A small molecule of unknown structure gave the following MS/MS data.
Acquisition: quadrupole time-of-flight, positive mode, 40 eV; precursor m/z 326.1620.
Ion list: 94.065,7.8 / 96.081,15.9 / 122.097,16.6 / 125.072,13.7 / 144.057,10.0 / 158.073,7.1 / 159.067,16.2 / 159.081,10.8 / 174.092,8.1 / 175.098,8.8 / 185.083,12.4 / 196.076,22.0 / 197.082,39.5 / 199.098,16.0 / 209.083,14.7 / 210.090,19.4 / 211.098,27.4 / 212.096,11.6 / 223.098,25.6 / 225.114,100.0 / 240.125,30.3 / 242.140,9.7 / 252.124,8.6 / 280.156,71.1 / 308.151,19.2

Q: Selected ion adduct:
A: [M+H]+
Q: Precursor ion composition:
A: C17H20N5O2+
Q: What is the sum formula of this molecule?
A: C17H19N5O2
Q: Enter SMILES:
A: C=CC(O)C(=O)N1CCC(c2nccc(-c3cncnc3)n2)CC1
Q: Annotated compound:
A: 1-(4-{[4,5'-bipyrimidin]-2-yl}piperidin-1-yl)-2-hydroxybut-3-en-1-one
